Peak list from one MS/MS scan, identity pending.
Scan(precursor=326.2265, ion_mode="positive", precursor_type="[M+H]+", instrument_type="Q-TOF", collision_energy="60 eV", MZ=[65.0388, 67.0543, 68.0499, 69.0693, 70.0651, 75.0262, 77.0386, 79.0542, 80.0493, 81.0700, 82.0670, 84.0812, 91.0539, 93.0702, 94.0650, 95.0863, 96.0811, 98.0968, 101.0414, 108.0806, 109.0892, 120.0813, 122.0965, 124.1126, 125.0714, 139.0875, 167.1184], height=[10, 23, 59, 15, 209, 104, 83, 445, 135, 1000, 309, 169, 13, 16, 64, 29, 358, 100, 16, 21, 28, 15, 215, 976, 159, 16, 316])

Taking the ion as [M+H]+, the neutral mass is 326.2265 - 1.0073 = 325.2192 Da.
Entry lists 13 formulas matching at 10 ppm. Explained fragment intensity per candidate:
C17H31N3OS +1.4 ppm, 94%
C18H32NO2P +6.6 ppm, 88%
C17H28FN3O2 +8.2 ppm, 92%
Only C17H31N3OS explains m/z 75.0262, assigning it to C3H7S+; C17H28FN3O2 does not.
We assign C17H31N3OS, which fits the MS/MS peaks best (+1.4 ppm; RDBE = 4).
Explained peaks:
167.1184 C9H15N2O+, loss of C8H17NS
124.1126 C8H14N+, loss of C9H18N2OS
122.0965 C8H12N+, loss of C9H20N2OS
96.0811 C6H10N+, loss of C11H22N2OS
82.0670 C5H8N+, loss of C12H24N2OS
81.0700 C6H9+, loss of C11H23N3OS
79.0542 C6H7+, loss of C11H25N3OS
Bond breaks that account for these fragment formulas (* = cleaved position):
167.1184 *C(=O)NC1CCN(C2CC2)CC1
124.1126 *C1CCN(C2CC2)CC1
122.0965 *C1CCN(C2CC2)CC1
81.0700 *C1CCCCC1*
We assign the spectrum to 1-(1-cyclopropylpiperidin-4-yl)-3-[2-(ethylsulfanyl)cyclohexyl]urea, formula C17H31N3OS, SMILES CCSC1CCCCC1NC(=O)NC1CCN(C2CC2)CC1.
